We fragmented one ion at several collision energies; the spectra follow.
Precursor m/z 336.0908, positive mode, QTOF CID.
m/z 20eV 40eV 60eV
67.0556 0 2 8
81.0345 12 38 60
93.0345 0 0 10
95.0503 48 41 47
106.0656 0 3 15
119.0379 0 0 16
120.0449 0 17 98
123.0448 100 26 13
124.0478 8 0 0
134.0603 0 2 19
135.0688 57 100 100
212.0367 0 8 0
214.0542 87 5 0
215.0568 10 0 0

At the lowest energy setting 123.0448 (C7H7O2+) is the base peak; at the highest, 135.0688 (C8H9NO+) is.
Q: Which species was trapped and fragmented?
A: [M+H]+
Q: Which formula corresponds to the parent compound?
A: C16H17NO5S
Q: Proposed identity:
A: 3-(furan-3-yl)-1-(6-methanesulfonyl-3,4-dihydro-2H-1,4-benzoxazin-4-yl)propan-1-one
Q: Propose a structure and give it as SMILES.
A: CS(=O)(=O)c1ccc2c(c1)N(C(=O)CCc1ccoc1)CCO2
